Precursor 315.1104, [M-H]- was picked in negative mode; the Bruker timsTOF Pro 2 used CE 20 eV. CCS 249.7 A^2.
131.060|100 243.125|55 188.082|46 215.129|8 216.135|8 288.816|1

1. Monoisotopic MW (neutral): 316.1172
2. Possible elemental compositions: C15H16N4O4 (+1.6 ppm), C11H20F3N2O3P (+4.2 ppm), C10H22F2N4OS2 (-8.3 ppm); 50 CHNOPSFCl formulas within 10 ppm
3. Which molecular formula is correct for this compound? C15H16N4O4
4. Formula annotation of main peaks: 243.125 C13H15N4O-; 215.129 C12H15N4-; 188.082 C10H10N3O-; 131.060 C8H7N2-
5. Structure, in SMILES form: Cn1nc(C(=O)N2CCN(C(=O)C(=O)O)CC2)c2ccccc21
6. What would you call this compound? 2-[4-(1-methyl-1H-indazole-3-carbonyl)piperazin-1-yl]-2-oxoacetic acid
